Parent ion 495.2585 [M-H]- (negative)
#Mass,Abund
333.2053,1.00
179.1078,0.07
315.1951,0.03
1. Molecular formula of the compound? C26H40O9
2. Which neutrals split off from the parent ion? C6H10O5 (an anhydrohexose) to 333.2053; C6H12O6 (a hexose) to 315.1951
3. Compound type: Lipids and lipid-like molecules > Prenol lipids > Terpene glycosides
4. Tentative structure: CC(C)c1cc2c(c(O)c1OC1OC(CO)C(O)C(O)C1O)CC1(O)CCC(O)C(C)(C)C1CC2
5. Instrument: Orbitrap ID-X
6. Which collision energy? NCE 45%
